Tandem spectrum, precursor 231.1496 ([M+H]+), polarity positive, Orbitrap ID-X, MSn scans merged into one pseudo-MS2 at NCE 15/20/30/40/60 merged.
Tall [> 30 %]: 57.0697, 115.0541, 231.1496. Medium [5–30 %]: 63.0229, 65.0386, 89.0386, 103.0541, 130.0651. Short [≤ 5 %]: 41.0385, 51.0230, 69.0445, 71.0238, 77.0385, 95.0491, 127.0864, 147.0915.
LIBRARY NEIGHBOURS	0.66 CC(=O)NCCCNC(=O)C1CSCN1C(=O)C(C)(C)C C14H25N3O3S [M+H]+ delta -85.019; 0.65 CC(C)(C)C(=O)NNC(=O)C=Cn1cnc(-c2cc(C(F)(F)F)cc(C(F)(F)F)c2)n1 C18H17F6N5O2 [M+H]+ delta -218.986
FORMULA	C14H18N2O
GROUPS	amide, benzene ring
SMILES	CC(C)(C)C(=O)N1N=CCC1c1ccccc1
